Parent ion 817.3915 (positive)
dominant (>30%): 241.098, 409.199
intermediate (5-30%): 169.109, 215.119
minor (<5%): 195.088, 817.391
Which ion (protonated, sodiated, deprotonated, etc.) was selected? [2M+H]+
Neutral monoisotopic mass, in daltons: 408.1910
Determine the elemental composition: C21H24N6O3
Which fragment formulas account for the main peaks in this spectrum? 409.199 C21H25N6O3+; 241.098 C14H13N2O2+; 215.119 C13H15N2O+; 195.088 C8H11N4O2+; 169.109 C7H13N4O+
Total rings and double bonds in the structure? 13
Moieties: urea, benzene ring, pyridine, piperidine
Which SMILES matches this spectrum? O=C(Nc1ccc(Oc2ccc(C)c(C)c2)nc1)N1CCC(c2nc(=O)[nH][nH]2)CC1
Which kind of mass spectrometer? Bruker timsTOF Pro 2
Collision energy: stepped 20/40/60 eV
CCS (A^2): 272.4
